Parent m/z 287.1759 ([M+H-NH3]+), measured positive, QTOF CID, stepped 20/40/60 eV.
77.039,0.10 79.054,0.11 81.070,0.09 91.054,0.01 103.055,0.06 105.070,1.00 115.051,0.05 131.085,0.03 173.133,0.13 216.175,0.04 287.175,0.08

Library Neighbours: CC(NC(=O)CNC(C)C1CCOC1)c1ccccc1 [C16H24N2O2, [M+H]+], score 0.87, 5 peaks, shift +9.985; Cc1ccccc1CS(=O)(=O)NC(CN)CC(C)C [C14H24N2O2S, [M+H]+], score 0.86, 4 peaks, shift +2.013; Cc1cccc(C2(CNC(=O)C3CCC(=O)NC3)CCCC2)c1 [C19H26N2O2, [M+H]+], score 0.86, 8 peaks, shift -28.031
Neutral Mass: 303.1947
Formula: C17H25N3O2
Fragments: 216.175 C15H22N+; 173.133 C13H17+; 115.051 C4H7N2O2+; 105.070 C8H9+; 103.055 C8H7+; 81.070 C6H9+; 79.054 C6H7+; 77.039 C6H5+
Smiles: Cc1cccc(C2(CNC(C)C(=O)NC(N)=O)CCCC2)c1
